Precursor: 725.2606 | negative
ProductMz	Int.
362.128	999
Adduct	[2M-H]-
Formula	C18H22ClN3O3
Instrument	Bruker timsTOF Pro 2
Collision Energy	40 eV
Ccs	255.8
